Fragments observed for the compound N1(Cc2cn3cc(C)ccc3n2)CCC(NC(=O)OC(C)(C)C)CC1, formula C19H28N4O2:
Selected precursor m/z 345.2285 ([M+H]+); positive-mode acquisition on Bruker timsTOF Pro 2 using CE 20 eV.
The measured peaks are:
mz,rel. int.
145.0764,6
228.1497,8
245.1770,100
345.2292,31
CCS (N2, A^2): 192.3
